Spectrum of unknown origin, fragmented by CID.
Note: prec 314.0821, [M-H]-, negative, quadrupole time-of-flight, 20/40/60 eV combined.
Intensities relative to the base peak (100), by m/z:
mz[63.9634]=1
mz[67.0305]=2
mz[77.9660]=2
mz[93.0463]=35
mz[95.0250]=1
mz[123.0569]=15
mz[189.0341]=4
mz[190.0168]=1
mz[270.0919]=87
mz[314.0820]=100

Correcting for [M-H]-, the parent compound comes out at 314.0821 + 1.0073 = 315.0894 Da.
Accurate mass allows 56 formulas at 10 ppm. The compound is C12H17N3O5S (+1.5 ppm, 6 rings plus double bonds).
Proposed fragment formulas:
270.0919 C11H16N3O3S-, loss of carbon dioxide (CO2)
189.0341 C6H9N2O3S-, loss of C6H7NO2
123.0569 C6H7N2O-, loss of C6H9NO4S
93.0463 C5H5N2-, loss of C7H11NO5S
Explained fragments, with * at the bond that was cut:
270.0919 *C1CCCN(S(=O)(=O)c2cnn3c2OCCC3)C1
189.0341 *S(=O)(=O)c1cnn2c1OCCC2
123.0569 *c1cnn2c1OCCC2
Compound: O=C(O)C1CCCN(S(=O)(=O)c2cnn3c2OCCC3)C1; Formula: C12H17N3O5S
